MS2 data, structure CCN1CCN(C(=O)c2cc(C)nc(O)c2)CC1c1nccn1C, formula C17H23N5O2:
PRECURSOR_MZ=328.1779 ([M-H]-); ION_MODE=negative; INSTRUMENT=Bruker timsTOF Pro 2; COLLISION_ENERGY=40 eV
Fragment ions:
81.046 6
107.039 22
108.046 54
108.052 7
122.061 15
133.038 5
160.040 5
161.043 9
163.047 4
163.054 12
165.072 4
193.096 5
216.078 13
246.120 11
300.180 5
328.178 100
CCS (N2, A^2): 180.8
